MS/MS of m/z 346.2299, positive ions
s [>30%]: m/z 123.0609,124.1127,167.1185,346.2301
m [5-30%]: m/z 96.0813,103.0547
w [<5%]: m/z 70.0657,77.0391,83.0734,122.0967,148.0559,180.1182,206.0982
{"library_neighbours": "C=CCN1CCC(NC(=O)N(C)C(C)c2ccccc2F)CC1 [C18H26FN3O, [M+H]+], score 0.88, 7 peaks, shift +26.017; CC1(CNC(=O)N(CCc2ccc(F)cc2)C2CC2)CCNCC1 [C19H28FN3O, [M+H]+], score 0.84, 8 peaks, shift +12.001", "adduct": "[M+H]+", "formula": "C20H28FN3O", "rdbe": "8", "groups": "tertiary amine, urea, benzene ring, piperidine, pyrrolidine, aryl fluoride", "smiles": "O=C(NC1CCN2CCCC2C1)N(CCc1cccc(F)c1)C1CC1", "instrument": "Bruker timsTOF Pro 2", "collision_energy": "stepped 20/40/60 eV", "ccs": "177.4"}
